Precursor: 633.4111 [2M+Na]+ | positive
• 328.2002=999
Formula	C17H27N3O2
Instrument	Bruker timsTOF Pro 2
Collision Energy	20 eV
Ccs	273.2
